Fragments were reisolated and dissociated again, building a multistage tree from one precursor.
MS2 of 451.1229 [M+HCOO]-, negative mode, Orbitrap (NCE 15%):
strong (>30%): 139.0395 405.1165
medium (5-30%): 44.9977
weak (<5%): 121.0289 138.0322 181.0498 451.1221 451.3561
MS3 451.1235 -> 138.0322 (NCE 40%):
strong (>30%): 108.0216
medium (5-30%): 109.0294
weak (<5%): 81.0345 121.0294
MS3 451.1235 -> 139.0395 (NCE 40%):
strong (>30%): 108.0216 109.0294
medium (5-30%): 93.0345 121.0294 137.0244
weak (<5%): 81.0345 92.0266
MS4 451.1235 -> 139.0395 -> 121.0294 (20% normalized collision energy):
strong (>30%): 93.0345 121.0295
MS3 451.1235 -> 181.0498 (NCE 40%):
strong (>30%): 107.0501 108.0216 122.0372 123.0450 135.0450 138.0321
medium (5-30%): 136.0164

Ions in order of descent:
C21H23O11- -(C14H17O8)-> C7H6O3-
C21H23O11- -(C14H16O8)-> C7H7O3- -(H2O)-> C7H5O2-
C21H23O11- -(C12H14O7)-> C9H9O4-
Question: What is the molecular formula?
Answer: C20H22O9
Question: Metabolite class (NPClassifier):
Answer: Shikimates and Phenylpropanoids; Phenolic acids (C6-C1)
Question: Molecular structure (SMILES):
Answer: O=C(OCC1OC(Oc2ccc(O)cc2CO)C(O)C(O)C1O)c1ccccc1
Question: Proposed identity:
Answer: Nigracin
